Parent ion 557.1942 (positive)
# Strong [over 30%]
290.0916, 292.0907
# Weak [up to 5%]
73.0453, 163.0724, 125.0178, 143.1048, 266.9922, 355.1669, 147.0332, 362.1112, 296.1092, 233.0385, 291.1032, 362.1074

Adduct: [2M+Na]+
Formula: C14H18ClNO2
Fragments: 290.0916 C14H18ClNNaO2+, 163.0724 C8H12NaO2+
Name: 2-(2-chlorophenyl)-1-[3-(hydroxymethyl)piperidin-1-yl]ethan-1-one
Smiles: O=C(Cc1ccccc1Cl)N1CCCC(CO)C1
Instrument: Bruker timsTOF Pro 2
Collision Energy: 60 eV
Ccs: 219.8
